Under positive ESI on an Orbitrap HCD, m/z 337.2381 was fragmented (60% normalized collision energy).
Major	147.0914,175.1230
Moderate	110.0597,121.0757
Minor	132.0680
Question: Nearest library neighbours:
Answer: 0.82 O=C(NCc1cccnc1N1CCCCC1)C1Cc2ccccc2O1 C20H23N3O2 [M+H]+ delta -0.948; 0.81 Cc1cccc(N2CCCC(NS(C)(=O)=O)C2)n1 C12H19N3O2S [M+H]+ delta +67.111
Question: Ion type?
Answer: [M+H]+
Question: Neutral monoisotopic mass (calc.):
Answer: 336.2314
Question: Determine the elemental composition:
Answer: C21H28N4
Question: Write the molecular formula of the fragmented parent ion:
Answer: C21H29N4+
Question: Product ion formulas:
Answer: 175.1230 C11H15N2+; 147.0914 C9H11N2+; 132.0680 C8H8N2+; 121.0757 C7H9N2+
Question: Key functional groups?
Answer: tertiary amine, aniline nitrogen, benzene ring, pyridine, piperidine, piperazine
Question: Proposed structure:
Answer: c1ccc(N2CCN(Cc3cccnc3N3CCCCC3)CC2)cc1
